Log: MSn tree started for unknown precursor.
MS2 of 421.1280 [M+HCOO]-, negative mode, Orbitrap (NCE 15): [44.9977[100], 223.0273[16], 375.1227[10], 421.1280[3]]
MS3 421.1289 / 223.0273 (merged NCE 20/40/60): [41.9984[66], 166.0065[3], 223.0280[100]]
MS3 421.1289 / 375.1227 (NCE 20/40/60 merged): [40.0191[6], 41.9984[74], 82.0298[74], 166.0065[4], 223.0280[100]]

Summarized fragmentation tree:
C19H22ClN4O5-, minus C9H14N2O3 gives C10H8ClN2O2-
C19H22ClN4O5-, minus CH2O2 gives C18H20ClN4O3-
Question: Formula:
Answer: C18H21ClN4O3
Question: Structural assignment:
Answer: Cc1cc(C2CCCN2C(=O)CNC(=O)NCc2ccc(Cl)cc2)no1
